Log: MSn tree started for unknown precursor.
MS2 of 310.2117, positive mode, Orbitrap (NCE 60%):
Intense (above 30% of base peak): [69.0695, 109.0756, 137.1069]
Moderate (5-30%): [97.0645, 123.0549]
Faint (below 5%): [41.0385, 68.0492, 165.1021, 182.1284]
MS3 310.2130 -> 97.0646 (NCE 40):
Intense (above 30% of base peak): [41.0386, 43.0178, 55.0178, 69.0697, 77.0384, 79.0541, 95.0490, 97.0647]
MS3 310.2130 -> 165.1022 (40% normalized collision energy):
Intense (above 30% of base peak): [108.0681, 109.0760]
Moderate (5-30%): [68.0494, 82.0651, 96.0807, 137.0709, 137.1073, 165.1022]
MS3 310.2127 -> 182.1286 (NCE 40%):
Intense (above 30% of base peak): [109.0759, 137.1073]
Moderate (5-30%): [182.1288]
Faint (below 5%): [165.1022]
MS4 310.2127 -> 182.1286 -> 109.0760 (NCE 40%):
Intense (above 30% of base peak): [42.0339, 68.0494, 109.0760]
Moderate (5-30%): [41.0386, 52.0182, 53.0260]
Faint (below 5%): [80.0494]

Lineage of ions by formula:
C16H28N3O3+ -(C10H19N3O2)-> C6H9O+
C16H28N3O3+ -(C7H15NO2)-> C9H13N2O+
C16H28N3O3+ -(C7H12O2)-> C9H16N3O+ -(C3H7NO)-> C6H9N2+
What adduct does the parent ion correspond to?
[M+H]+
Write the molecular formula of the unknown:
C16H27N3O3
What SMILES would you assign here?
C(C(=O)NC(C)(C)CCC(=O)OC)c1c(C)nn(CC)c1C
